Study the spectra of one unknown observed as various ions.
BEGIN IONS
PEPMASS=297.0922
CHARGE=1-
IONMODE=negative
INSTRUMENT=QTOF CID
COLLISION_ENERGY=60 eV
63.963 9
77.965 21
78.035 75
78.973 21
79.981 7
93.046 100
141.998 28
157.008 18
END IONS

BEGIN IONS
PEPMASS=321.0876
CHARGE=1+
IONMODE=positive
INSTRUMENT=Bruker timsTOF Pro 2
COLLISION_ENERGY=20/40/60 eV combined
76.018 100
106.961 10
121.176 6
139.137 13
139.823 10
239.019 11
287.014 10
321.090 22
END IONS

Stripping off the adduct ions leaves 298.0995 from 297.0922 as [M-H]-, 298.0984 from 321.0876 as [M+Na]+.
Chemical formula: C13H18N2O4S. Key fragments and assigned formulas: from the [M+Na]+ precursor, 76.018 C5H2N+. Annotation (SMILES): c1(S(=O)(=O)NCC2CCC(C(=O)O)CC2)cccnc1.
